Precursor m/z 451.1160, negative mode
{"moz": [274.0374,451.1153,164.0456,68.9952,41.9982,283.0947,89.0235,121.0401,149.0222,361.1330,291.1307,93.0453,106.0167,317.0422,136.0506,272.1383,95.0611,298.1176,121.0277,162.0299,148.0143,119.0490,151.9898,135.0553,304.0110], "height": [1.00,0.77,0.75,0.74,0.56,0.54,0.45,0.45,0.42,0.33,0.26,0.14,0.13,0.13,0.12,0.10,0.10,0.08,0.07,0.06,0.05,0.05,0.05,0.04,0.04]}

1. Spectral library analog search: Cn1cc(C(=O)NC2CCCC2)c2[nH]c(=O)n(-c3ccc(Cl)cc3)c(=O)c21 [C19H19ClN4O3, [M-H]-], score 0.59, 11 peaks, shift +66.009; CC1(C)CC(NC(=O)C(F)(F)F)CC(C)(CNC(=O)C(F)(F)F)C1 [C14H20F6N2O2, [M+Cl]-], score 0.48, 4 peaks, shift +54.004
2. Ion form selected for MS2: [M-H]-
3. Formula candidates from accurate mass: C18H30Cl2N4OS2 (-1.2 ppm), C23H21ClN4O4 (-4.1 ppm), C23H19F2N4O2P (+4.2 ppm), C15H23Cl2FN8O3 (-4.7 ppm); 160 CHNOPSFCl formulas within 5 ppm
4. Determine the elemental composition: C23H21ClN4O4
5. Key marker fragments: 41.9982 = cyanate
6. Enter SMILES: COc1ccccc1CCNC(=O)c1cn(C)c2c(=O)n(-c3ccc(Cl)cc3)c(=O)[nH]c12
7. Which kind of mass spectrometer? Orbitrap ID-X, MSn scans merged into one pseudo-MS2
8. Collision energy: merged NCE 20/40/45/60
